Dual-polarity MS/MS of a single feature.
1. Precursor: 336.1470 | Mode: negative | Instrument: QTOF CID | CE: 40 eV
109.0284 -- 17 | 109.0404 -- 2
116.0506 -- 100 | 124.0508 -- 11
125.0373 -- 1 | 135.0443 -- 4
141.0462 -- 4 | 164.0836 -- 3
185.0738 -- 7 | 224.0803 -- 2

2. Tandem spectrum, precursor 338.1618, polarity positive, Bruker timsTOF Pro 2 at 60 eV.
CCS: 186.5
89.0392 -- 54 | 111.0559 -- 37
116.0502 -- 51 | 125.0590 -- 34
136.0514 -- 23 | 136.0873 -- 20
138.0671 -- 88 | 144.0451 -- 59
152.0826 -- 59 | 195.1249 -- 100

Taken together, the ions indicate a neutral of 337.1543 from 336.1470 as [M-H]-; 337.1545 from 338.1618 as [M+H]+.
formula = C18H19N5O2
fragments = from the [M-H]- precursor, 185.0738 C11H9N2O-, 141.0462 C9H5N2-, 124.0508 C5H6N3O-, 116.0506 C8H6N-
smiles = COc1cc(N2CCN(C(=O)c3cc4ccccc4[nH]3)CC2)ncn1
name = 2-[4-(6-methoxypyrimidin-4-yl)piperazine-1-carbonyl]-1H-indole
